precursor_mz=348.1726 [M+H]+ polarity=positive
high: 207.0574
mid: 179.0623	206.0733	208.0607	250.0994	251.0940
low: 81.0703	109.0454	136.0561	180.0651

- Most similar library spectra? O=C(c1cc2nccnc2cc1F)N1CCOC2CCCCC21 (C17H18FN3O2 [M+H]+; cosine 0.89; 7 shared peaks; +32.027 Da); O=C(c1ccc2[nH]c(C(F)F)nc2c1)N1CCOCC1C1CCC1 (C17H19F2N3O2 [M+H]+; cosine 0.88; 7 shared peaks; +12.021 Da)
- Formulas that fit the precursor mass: C18H22FN3O3 (+2.3 ppm), C15H29ClF3NS (-2.3 ppm), C13H22F5N3O2 (+6.1 ppm), C15H26FN3O3S (-7.4 ppm), C12H27ClFN3O5 (+8.6 ppm); 51 CHNOPSFCl formulas within 10 ppm
- Deduce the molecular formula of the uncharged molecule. C18H22FN3O3
- Assign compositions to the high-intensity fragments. 207.0574 C10H8FN2O2+; 206.0733 C10H9FN3O+; 179.0623 C9H8FN2O+
- Can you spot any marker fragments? 109.0454 = fluorobenzyl
- Putative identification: 1-(4-fluoro-3-{9-oxa-6-azaspiro[4.5]decane-6-carbonyl}phenyl)imidazolidin-2-one
- Deduced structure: O=C1NCCN1c1ccc(F)c(C(=O)N2CCOCC23CCCC3)c1
- MS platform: Bruker timsTOF Pro 2
- Energy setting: 40 eV
- Collision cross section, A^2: 180.2
